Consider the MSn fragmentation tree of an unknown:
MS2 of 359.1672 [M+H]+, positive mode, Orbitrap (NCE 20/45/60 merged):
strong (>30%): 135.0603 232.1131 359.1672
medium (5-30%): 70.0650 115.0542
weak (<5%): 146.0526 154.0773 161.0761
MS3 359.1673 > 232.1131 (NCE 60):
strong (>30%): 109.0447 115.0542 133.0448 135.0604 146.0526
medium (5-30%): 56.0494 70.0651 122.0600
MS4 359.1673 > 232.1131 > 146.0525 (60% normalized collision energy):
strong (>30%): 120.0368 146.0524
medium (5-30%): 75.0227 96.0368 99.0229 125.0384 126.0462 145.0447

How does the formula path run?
C19H21F2N4O+ -(C5H6FN3)-> C14H15FNO+ -(C4H8NO)-> C10H7F+
Determine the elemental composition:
C19H20F2N4O
Enter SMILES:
Cc1ncnc(N2CCN(C(=O)C3(c4ccc(F)cc4)CC3)CC2)c1F
